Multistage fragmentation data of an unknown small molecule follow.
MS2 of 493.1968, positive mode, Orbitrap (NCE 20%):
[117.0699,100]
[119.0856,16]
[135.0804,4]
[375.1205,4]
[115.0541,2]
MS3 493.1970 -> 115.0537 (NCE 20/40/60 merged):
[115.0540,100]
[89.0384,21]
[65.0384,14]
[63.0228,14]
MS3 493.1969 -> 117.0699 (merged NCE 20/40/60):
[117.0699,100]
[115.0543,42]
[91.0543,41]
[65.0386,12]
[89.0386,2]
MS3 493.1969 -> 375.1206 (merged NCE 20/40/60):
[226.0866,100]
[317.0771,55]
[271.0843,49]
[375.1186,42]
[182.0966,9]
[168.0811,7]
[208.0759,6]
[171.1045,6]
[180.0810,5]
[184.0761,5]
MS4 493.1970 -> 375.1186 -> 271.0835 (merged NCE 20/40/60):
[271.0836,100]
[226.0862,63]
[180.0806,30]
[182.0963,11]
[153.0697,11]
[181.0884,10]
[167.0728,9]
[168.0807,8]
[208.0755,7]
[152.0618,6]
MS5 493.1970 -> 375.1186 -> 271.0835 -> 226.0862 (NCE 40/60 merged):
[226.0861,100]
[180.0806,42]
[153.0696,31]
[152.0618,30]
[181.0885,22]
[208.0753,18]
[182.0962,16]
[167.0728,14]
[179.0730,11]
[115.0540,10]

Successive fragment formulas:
C27H29N2O7+ -(C18H22N2O7)-> C9H7+
C27H29N2O7+ -(C18H20N2O7)-> C9H9+
C27H29N2O7+ -(C9H10)-> C18H19N2O7+ -(C3H6NO3)-> C15H13NO4+ -(CHO2)-> C14H12NO2+
Adduct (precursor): [M+H]+. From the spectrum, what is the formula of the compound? C27H28N2O7. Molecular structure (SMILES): COCCOC(=O)C1=C(C)NC(C)=C(C(=O)OCC=Cc2ccccc2)C1c1cccc([N+](=O)[O-])c1. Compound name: cilnidipine.
